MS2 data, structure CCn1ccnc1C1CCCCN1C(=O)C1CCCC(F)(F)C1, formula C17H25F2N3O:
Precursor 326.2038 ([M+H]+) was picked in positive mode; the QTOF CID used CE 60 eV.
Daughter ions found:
97.077,100% (C5H9N2+); 99.062,78% (C6H8F+); 84.082,75% (C5H10N+); 163.124,59%; 135.093,56%; 121.077,35%; 79.056,33%; 107.061,25%
CCS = 172.5
